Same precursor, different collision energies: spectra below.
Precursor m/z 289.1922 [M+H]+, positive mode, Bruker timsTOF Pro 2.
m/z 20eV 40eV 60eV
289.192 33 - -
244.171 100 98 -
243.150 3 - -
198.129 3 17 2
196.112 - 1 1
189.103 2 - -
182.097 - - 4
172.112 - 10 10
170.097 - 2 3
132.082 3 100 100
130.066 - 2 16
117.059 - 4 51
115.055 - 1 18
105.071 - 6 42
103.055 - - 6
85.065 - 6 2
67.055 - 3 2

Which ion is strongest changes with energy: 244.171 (C16H22NO+) at the low end, 132.082 (C9H10N+) at the high end.
Question: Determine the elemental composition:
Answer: C17H24N2O2
Question: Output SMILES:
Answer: CCOC1CC(CN2CCc3ccccc3C2C(N)=O)C1
Question: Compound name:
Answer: 2-[(3-ethoxycyclobutyl)methyl]-1,2,3,4-tetrahydroisoquinoline-1-carboxamide
